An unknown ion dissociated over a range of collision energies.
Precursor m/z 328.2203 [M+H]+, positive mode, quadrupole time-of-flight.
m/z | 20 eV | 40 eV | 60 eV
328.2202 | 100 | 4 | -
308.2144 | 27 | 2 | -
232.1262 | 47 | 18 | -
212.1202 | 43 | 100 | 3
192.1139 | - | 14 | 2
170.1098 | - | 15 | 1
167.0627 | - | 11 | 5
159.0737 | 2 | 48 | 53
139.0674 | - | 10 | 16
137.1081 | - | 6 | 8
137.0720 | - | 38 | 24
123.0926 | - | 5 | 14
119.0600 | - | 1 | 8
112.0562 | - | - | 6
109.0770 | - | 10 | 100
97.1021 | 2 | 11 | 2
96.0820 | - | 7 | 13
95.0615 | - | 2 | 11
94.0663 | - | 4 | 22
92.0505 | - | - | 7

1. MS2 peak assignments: 308.2144 C17H27FN3O+, 232.1262 C10H16F2N3O+, 212.1202 C10H15FN3O+, 192.1139 C10H14N3O+, 167.0627 C8H8FN2O+, 159.0737 C7H9F2N2+, 137.0720 C7H9N2O+, 97.1021 C7H13+
2. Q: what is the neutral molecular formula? C17H27F2N3O
3. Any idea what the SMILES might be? CCN(C(=O)Cc1c(C)nn(C(F)F)c1C)C1CCCCC1C
